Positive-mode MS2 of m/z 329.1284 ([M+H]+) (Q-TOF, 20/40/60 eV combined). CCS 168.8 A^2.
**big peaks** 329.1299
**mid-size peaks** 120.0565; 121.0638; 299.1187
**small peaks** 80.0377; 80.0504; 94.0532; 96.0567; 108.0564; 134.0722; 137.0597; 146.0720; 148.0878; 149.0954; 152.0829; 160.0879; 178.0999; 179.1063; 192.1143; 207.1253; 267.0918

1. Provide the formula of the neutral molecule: C13H20N4O4S
2. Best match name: N-{[(2R,4R)-4-methoxy-1-(pyrimidin-4-yl)pyrrolidin-2-yl]methyl}oxetane-3-sulfonamide
3. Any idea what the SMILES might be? COC1CC(CNS(=O)(=O)C2COC2)N(c2ccncn2)C1
